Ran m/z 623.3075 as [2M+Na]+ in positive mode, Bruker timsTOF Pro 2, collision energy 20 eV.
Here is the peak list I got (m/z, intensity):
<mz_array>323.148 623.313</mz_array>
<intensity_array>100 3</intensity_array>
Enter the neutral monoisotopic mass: 300.1586. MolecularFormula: C16H20N4O2. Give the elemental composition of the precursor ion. C32H40N8NaO4+. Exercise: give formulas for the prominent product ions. 323.148 C16H20N4NaO2+.
